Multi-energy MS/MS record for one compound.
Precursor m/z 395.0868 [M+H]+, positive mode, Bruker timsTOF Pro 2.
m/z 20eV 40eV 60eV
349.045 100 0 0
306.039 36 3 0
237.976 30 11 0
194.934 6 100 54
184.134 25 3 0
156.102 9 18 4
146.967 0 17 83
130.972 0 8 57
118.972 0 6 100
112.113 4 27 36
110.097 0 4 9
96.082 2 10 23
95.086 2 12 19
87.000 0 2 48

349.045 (C13H18ClN2O3S2+) dominates at low energy and 118.972 (C4H4ClS+) at high energy.
{"formula": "C15H23ClN2O4S2", "smiles": "CCOC(=O)N1CCC(C(C)NS(=O)(=O)c2cc(C)c(Cl)s2)CC1", "name": "ethyl 4-[1-(5-chloro-4-methylthiophene-2-sulfonamido)ethyl]piperidine-1-carboxylate"}
